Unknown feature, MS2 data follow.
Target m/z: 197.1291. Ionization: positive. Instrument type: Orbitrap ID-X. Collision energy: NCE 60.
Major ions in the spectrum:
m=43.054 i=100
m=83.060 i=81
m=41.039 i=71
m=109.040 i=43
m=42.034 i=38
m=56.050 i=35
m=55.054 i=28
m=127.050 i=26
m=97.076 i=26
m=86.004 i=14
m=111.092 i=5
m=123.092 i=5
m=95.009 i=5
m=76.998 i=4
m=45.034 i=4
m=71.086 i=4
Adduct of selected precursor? [M+H]+. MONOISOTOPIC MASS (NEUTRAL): 196.1212. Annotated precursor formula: C10H17N2O2+. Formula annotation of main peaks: 127.050 C5H7N2O2+; 111.092 C6H11N2+; 109.040 C5H5N2O+; 97.076 C5H9N2+; 83.060 C4H7N2+; 55.054 C4H7+; 43.054 C3H7+; 41.039 C3H5+. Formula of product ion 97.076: C5H9N2+. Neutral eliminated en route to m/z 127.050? C5H10. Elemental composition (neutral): C10H16N2O2. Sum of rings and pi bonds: 4. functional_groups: carboxylic acid; pyrazole. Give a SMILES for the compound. Cc1c(C(=O)O)cnn1C(C)C(C)C.
